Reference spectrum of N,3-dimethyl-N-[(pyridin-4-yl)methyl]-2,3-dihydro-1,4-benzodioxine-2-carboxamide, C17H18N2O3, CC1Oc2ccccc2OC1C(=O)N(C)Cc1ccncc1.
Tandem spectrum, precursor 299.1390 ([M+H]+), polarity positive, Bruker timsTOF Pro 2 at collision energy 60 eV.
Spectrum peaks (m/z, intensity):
S (above 30% of base peak): 80.0498 107.0611 93.0578 | M (5-30%): 121.0765 69.0339 94.0653 92.0499 191.1186 | W (below 5%): 81.0340 123.0926 109.0293 82.0654 117.0582 149.0607 106.0663 79.0416 149.0709 132.0816 118.0653 77.0390
Ion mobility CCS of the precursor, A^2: 165.8
